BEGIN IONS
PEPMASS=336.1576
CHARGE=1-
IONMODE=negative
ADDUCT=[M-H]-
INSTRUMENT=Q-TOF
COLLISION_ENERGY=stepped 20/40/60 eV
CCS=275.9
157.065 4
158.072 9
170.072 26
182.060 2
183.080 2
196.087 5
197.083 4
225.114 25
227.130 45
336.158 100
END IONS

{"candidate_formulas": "C17H19N7O (-0.7 ppm), C17H27N3S2 (+0.7 ppm), C12H19F4N7 (+3.2 ppm); 35 CHNOPSFCl formulas within 10 ppm", "formula": "C17H19N7O", "precursor_ion": "C17H18N7O-", "fragments": "227.130 C13H15N4-; 225.114 C13H13N4-; 170.072 C10H8N3-", "smiles": "n1cc(C(=O)N2CCCC(c3nc(-c4ccccc4)n[nH]3)C2)n(C)n1"}
